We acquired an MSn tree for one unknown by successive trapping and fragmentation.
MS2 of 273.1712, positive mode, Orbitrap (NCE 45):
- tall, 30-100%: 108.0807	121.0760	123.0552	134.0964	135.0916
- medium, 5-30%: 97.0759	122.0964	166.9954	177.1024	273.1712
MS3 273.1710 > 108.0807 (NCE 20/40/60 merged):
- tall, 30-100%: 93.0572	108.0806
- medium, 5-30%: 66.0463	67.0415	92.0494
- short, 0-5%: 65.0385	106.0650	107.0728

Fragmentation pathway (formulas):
C15H21N4O+ -(C8H11N3O)-> C7H10N+
ADDUCT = [M+H]+
FORMULA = C15H20N4O
SMILES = c1c(C)nn(C)c1C(=O)NC(C)c1ccncc1CC
NAME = N-[1-(3-ethylpyridin-4-yl)ethyl]-1,3-dimethyl-1H-pyrazole-5-carboxamide
